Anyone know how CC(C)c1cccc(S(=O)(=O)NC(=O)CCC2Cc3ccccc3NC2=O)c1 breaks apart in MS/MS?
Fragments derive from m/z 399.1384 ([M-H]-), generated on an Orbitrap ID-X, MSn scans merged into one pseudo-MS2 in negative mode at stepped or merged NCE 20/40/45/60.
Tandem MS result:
61.9705, int 0.15
63.9624, int 0.07
77.9656, int 0.03
78.9734, int 0.18
79.9812, int 0.22
118.0663, int 0.14
134.0975, int 0.30
144.0454, int 0.08
182.0283, int 0.03
198.0594, int 1.00
200.0718, int 0.05
399.1381, int 0.22
